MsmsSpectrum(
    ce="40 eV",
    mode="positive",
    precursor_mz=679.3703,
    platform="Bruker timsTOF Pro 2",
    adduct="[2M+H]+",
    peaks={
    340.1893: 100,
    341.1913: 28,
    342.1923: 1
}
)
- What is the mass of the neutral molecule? 339.1808
- Formula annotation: C17H21N7O
- Annotate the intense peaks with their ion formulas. 340.1893 C17H22N7O+
- how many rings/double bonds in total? 11
